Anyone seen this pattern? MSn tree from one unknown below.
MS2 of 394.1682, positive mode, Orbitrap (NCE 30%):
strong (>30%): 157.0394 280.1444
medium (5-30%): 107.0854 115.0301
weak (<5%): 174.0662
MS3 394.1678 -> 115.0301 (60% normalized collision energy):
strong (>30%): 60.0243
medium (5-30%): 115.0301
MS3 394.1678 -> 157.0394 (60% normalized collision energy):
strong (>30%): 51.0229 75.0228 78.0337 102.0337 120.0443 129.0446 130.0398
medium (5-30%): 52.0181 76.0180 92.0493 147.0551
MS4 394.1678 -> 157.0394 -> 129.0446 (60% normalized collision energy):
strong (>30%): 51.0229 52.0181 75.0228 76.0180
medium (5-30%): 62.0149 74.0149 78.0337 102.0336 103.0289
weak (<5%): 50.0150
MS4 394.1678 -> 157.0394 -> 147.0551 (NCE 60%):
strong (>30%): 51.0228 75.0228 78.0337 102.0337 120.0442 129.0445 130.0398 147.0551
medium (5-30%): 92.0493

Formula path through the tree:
C21H21FN5O2+ -(C17H17N3O)-> C4H4FN2O+
C21H21FN5O2+ -(C12H16FN3O)-> C9H5N2O+ -(CO)-> C8H5N2+
adduct	[M+H]+
formula	C21H20FN5O2
smiles	O=C(c1ccc2nccnc2c1)N1CC2CCCC2(COc2ncc(F)cn2)C1
